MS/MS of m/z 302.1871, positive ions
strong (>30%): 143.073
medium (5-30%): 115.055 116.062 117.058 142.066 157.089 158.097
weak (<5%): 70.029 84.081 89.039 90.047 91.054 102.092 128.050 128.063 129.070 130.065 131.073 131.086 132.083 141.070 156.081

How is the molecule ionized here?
[M+H]+
Formulas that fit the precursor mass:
C8H25FN7O2P (+2.3 ppm), C17H23N3O2 (+2.6 ppm), C16H28ClNO2 (-3.4 ppm), C10H20FN9O (+7.8 ppm), C12H21F2N7 (-9.4 ppm); 15 CHNOPSFCl formulas within 10 ppm
Which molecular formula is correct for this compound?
C17H23N3O2
Deduce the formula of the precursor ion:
C17H24N3O2+
Which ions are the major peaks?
158.097 C11H12N+, 157.089 C11H11N+, 143.073 C10H9N+, 142.066 C10H8N+, 115.055 C9H7+
Which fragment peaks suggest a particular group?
130.065 = indolylmethyl (quinolinium)
Enter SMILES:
Cc1cccc2[nH]cc(CCNC(=O)N3CCOC(C)C3)c12
Which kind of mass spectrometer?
Bruker timsTOF Pro 2
CE:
60 eV
Collision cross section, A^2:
168.8
